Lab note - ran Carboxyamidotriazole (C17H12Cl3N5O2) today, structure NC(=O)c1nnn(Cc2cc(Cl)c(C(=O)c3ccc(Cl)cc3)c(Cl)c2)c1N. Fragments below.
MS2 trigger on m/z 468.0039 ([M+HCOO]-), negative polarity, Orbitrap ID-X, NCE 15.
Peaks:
**Major (over 30%)** 421.9965 [C17H11Cl3N5O2-]
**Moderate (5 to 30%)** 110.0354 [C4H4N3O-]; 350.9846 [C17H5Cl2N4O-]
**Minor (up to 5%)** 358.0137; 315.0082
